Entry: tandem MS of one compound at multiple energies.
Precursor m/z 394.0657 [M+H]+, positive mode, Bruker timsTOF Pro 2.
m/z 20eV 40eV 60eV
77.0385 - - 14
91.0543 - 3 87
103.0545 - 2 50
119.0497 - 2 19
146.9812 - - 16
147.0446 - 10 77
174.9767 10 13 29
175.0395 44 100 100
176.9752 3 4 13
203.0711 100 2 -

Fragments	175.0395 C10H7O3+; 174.9767 C7H2ClF2O+; 146.9812 C6H2ClF2+; 103.0545 C8H7+; 91.0543 C7H7+; 77.0385 C6H5+
Formula	C19H14ClF2NO4
Smiles	CCOC(=O)c1oc2ccccc2c1CNC(=O)c1cc(F)c(F)cc1Cl
